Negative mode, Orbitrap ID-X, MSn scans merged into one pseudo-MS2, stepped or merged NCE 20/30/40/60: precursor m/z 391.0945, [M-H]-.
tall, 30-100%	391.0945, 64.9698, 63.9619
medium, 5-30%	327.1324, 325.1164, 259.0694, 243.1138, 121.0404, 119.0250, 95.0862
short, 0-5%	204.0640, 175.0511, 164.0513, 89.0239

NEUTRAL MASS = 392.1018
FRAGMENTS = 327.1324 C16H18F3N2O2-; 64.9698 HO2S-; 63.9619 O2S-
NEUTRAL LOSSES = O2S (sulfur dioxide) to 327.1324
FORMULA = C16H19F3N2O4S
SMILES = O=C(NCc1ccc(OCC(F)(F)F)nc1)C1CC12CCS(=O)(=O)CC2
